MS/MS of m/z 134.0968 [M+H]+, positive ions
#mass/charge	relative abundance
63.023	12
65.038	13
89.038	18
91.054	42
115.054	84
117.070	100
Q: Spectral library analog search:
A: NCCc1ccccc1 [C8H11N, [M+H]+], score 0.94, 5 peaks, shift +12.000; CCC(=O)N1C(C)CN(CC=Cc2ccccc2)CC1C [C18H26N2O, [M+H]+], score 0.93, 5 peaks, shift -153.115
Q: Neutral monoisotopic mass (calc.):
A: 133.0891
Q: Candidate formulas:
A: C9H11N (+2.8 ppm)
Q: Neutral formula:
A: C9H11N
Q: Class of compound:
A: Organic nitrogen compounds > Organonitrogen compounds > Amines
Q: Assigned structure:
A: C1C(N)C1c1ccccc1
Q: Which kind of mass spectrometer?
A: Orbitrap ID-X, MSn scans merged into one pseudo-MS2
Q: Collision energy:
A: stepped or merged NCE 15/20/40/60
